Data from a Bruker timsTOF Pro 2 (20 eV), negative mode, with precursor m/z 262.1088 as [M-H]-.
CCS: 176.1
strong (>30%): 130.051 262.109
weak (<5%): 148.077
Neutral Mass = 263.1158
Candidate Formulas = C14H17NO4 (+1.2 ppm), C7H17N7O2S (-1.4 ppm), C7H14F5N5 (-3.3 ppm), C9H17F4NO3 (+6.2 ppm); 14 CHNOPSFCl formulas within 10 ppm
Formula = C14H17NO4
Smiles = CC(C(=O)NC1CCOC1C(=O)O)c1ccccc1
